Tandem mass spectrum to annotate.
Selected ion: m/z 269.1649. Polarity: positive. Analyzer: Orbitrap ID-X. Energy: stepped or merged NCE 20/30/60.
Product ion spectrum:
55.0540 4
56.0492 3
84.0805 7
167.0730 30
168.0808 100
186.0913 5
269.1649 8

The [M+H]+ assignment implies a neutral mass of 269.1649 - 1.0073 = 268.1576 Da.
5 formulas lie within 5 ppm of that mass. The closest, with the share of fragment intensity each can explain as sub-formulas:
C17H20N2O +0.2 ppm, 100%
C9H22ClFN6 -0.8 ppm, 13%
C7H18F2N8O +1.7 ppm, 80%
C9H24N4O3S +2.7 ppm, 10%
With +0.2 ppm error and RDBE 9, C17H20N2O fits the fragments better than the alternatives.
My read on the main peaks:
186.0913 C12H12NO+, loss of C5H9N
168.0808 C12H10N+, loss of C5H11NO
167.0730 C12H9N+, loss of C5H12NO
84.0805 C5H10N+, loss of C12H11NO; tetrahydropyridinium (piperidine type)
55.0540 C4H7+, loss of C13H14N2O
Putative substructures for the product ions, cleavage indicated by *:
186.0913 *OC(c1ccccc1)c1ccccn1
168.0808 *C(c1ccccc1)c1ccccn1
167.0730 *C(c1ccccc1)c1ccccn1
84.0805 *C1CCNCC1
Verdict: c1ccc(C(OC2CCNCC2)c2ccccn2)cc1 (formula C17H20N2O).
Other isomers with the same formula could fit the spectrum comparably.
